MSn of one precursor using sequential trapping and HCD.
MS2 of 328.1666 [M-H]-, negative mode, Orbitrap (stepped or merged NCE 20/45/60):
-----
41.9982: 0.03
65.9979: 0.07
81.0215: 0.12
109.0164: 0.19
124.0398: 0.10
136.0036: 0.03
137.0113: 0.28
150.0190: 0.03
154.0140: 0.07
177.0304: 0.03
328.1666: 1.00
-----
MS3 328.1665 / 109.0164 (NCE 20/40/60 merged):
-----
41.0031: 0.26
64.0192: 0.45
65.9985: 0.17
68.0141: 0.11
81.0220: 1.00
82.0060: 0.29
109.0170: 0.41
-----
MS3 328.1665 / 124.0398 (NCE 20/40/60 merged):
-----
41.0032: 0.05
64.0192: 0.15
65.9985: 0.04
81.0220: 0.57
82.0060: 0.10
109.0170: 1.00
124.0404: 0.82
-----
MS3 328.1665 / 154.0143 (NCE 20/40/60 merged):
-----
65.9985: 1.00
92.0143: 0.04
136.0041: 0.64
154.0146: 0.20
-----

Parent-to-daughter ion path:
C18H22N3O3-, minus C13H19N2O gives C5H3NO2-
C18H22N3O3-, minus C12H16N2O gives C6H6NO2-
Question: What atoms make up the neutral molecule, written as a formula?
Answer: C18H23N3O3
Question: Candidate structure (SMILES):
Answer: COc1cc(=O)[nH]cc1C(=O)N1CCCCCC1c1cccn1C
